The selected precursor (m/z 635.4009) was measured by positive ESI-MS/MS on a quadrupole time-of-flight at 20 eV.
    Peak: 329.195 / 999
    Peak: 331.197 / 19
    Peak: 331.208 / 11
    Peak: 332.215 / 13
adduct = [2M+Na]+
neutral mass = 306.2056
formula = C16H26N4O2
